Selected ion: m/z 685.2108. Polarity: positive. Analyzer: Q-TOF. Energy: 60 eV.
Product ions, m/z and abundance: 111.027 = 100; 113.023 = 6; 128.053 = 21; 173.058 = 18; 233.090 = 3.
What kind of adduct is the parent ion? [2M+H]+
Which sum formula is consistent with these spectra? C16H17F3N2OS
Which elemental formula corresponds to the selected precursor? C32H35F6N4O2S2+
Putative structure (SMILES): CC(NC(=O)NCCc1cccs1)c1cccc(C(F)(F)F)c1
